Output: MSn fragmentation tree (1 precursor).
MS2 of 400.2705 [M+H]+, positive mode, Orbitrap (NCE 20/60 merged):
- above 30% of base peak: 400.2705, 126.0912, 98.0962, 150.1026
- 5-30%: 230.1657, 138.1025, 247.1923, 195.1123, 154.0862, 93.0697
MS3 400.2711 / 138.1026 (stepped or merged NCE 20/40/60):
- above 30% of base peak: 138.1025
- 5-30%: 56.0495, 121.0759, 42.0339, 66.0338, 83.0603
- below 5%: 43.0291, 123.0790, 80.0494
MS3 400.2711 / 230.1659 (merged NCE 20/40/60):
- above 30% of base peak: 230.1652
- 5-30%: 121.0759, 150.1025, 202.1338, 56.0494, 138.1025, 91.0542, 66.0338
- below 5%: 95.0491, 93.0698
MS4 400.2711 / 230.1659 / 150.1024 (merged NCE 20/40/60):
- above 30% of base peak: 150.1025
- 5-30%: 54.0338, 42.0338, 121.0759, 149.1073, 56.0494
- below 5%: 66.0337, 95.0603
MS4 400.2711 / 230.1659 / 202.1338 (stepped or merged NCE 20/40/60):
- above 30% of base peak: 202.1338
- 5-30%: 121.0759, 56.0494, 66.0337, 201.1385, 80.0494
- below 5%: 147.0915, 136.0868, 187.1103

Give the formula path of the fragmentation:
C22H34N5O2+, minus C15H22N2O2 gives C7H12N3+
C22H34N5O2+, minus C8H14N2O2 gives C14H20N3+, minus C6H8 gives C8H12N3+
C22H34N5O2+, minus C8H14N2O2 gives C14H20N3+, minus C2H4 gives C12H16N3+
Q: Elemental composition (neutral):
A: C22H33N5O2
Q: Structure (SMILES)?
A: C1CCC2N(c3cc(C)nc(CC)n3)CCC12NC(=O)CN1CCCCCC1=O
